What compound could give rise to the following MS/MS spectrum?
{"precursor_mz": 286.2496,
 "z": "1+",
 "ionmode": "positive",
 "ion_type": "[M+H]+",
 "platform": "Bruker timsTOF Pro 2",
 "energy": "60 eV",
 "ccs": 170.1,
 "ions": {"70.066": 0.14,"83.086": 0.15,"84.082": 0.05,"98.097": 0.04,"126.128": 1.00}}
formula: C15H31N3O2
smiles: CC1CCC(C)N1C(C)C(=O)NCC(C)(O)CN(C)C
name: N-[3-(dimethylamino)-2-hydroxy-2-methylpropyl]-2-(2,5-dimethylpyrrolidin-1-yl)propanamide
